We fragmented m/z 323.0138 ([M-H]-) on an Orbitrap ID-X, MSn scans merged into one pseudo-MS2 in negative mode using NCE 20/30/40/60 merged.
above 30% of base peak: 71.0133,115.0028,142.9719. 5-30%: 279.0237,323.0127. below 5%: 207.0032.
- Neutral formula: C15H13ClO4S
- SMILES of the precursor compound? O=C1OC2C3CC(C2Sc2ccc(Cl)cc2)C(C(=O)O)C13
